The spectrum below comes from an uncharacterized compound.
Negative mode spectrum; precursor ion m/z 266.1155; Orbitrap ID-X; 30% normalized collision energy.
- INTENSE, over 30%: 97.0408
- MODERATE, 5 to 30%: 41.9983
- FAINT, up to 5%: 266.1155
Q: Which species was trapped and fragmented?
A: [M-H]-
Q: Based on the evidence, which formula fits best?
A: C12H17N3O4
Q: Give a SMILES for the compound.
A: Cc1cc(NC(=O)NCC2CC3COCC3O2)on1
